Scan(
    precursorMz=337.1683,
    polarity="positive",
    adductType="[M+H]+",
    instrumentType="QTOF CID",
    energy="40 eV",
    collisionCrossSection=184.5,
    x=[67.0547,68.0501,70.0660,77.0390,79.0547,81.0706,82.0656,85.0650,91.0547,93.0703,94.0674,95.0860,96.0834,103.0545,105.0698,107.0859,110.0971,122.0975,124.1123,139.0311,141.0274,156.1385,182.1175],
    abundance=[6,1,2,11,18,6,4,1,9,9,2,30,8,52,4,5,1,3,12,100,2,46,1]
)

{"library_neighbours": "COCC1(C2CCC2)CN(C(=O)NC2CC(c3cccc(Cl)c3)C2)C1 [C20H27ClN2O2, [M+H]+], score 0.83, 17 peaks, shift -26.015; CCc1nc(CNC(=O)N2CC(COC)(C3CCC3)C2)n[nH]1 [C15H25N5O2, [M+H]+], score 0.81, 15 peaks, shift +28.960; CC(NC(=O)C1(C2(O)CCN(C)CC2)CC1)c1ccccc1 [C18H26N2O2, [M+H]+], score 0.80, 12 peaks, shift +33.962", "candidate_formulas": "C18H25ClN2O2 (+1.7 ppm), C17H30Cl2O2 (-3.8 ppm), C21H21FN2O (-8.2 ppm), C11H24N6O4S (+9.1 ppm), C14H21ClN8 (+9.7 ppm); 43 CHNOPSFCl formulas within 10 ppm", "formula": "C18H25ClN2O2", "precursor_ion": "C18H26ClN2O2+", "rdbe": "7", "groups": "methoxy, urea, benzene ring, aryl chloride", "smiles": "COCC1(C2CCC2)CN(C(=O)NC(C)c2cccc(Cl)c2)C1"}
